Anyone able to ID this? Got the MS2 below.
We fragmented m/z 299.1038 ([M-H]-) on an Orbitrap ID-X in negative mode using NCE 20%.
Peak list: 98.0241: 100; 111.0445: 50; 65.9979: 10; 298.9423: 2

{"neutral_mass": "300.1110", "precursor_ion": "C16H15N2O4-", "fragments": "111.0445 C6H7O2-; 98.0241 C4H4NO2-; 65.9979 C3NO-", "formula": "C16H16N2O4", "rdbe": "10", "groups": "ester; ketone; methoxy; pyridine", "smiles": "COC(=O)C1=C(N)OC2=C(C(=O)CCC2)C1c1cccnc1"}
